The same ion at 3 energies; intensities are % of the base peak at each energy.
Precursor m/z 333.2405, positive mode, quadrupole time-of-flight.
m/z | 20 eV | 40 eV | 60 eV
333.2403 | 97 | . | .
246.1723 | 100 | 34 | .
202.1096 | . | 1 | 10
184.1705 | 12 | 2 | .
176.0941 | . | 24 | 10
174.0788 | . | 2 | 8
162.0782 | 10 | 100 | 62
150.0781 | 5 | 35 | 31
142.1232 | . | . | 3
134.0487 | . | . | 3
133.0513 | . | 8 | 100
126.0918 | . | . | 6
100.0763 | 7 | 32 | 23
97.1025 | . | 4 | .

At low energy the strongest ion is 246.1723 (C13H20N5+), but at high energy 133.0513 (C6H5N4+) outgrows it.
ADDUCT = [M+H]+
FRAGMENTS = 246.1723 C13H20N5+, 184.1705 C11H22NO+, 176.0941 C8H10N5+, 162.0782 C7H8N5+, 150.0781 C6H8N5+, 133.0513 C6H5N4+, 100.0763 C5H10NO+
FORMULA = C17H28N6O
SMILES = CCC(CC)C(CNc1ncnc2c1cnn2C)N1CCOCC1
